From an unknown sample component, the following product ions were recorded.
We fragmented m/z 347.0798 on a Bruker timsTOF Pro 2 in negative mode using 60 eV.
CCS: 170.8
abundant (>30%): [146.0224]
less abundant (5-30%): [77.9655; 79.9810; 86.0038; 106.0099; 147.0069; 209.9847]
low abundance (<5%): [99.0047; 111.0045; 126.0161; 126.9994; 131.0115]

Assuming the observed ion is [M-H]-, M is 347.0798 + 1.0073 = 348.0871 Da.
For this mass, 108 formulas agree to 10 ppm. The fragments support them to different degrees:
C14H19F2N2O2PS -0.6 ppm, 100%
C13H15F3N4O2S +0.8 ppm, 100%
C11H12N10O2S +1.5 ppm, 95%
C10H17ClN8O2S -3.7 ppm, 100%
While C13H15F3N4O2S and C10H17ClN8O2S explain an equal share of the peaks, the assignment goes to C13H15F3N4O2S (+0.8 ppm, RDBE 7).
Peak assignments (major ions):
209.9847 C6H3F3NO2S-, loss of C7H11N3
111.0045 C6HF2-, loss of C7H13FN4O2S
79.9810 H2NO2S-, loss of C13H12F3N3
77.9655 NO2S-, loss of C13H14F3N3
Explained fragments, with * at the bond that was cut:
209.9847 *NS(=O)(=O)c1cc(F)c(F)c(F)c1
79.9810 *NS(*)(=O)=O
77.9655 *NS(*)(=O)=O
Match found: C13H15F3N4O2S / c1c(S(=O)(=O)NC(c2nnc(C)[nH]2)C(C)C)cc(F)c(F)c1F
